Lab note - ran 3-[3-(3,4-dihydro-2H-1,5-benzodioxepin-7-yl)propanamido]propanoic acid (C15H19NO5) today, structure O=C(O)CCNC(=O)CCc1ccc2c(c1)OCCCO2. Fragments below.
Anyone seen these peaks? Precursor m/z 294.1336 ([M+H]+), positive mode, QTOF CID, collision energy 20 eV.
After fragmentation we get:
m/z	Rel. Int.	annotation
90.055	0.22	C3H8NO2+
163.076	1.00	C10H11O2+
177.091	0.03	C11H13O2+
205.087	0.51	C12H13O3+
234.113	0.10	C13H16NO3+
276.123	0.37	C15H18NO4+
294.134	0.09	C15H20NO5+
CCS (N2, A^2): 163.5
